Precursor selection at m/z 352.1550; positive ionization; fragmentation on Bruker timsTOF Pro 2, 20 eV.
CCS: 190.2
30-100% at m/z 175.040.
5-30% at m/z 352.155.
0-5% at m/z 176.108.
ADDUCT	[M+H]+
FORMULA	C21H21NO4
FRAGMENTS	176.108 C11H14NO+, 175.040 C10H7O3+
GROUPS	carboxylic acid; tertiary amine; benzene ring; morpholine; furan
SMILES	CC1COC(c2ccccc2)CN1Cc1ccc2oc(C(=O)O)cc2c1
